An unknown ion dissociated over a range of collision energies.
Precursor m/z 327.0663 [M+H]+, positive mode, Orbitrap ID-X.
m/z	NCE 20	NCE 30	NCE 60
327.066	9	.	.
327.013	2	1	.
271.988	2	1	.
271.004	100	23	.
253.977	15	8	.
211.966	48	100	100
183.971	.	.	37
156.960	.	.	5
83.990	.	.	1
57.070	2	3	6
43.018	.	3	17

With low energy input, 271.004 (C11H9Cl2N2O2+) is the prominent product ion; with high energy input, 211.966 (C9H4Cl2NO+) is.
FORMULA: C15H16Cl2N2O2
SMILES: Cc1onc(-c2c(Cl)cccc2Cl)c1C(=O)NC(C)(C)C
NAME: N-tert-butyl-3-(2,6-dichlorophenyl)-5-methyl-1,2-oxazole-4-carboxamide
